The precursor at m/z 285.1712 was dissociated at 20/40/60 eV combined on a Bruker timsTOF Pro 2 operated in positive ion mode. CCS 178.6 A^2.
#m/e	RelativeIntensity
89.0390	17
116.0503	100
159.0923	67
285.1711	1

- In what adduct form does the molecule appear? [M+H]+
- Composition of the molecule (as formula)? C16H20N4O
- Annotation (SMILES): CN(Cc1ccc(C#N)cc1)Cc1nnc(C(C)(C)C)o1
